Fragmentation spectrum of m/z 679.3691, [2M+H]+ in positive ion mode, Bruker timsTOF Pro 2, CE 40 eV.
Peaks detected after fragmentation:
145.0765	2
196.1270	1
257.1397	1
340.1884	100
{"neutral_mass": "339.1808", "formula": "C17H21N7O", "fragments": "340.1884 C17H22N7O+", "rdbe": "11", "smiles": "Cc1nnc2n1CC(C(=O)NCCc1nc3ccccc3[nH]1)N(C)C2"}
